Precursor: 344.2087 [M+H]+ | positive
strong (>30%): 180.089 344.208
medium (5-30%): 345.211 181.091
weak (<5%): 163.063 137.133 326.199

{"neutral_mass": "343.2008", "formula": "C18H25N5O2", "fragments": "180.089 C7H10N5O+, 163.063 C7H7N4O+", "smiles": "O=C(NCCc1nnc2c(=O)[nH]ccn12)C1CCC2CCCCC2C1", "instrument": "Bruker timsTOF Pro 2", "collision_energy": "20 eV", "ccs": "192.9"}
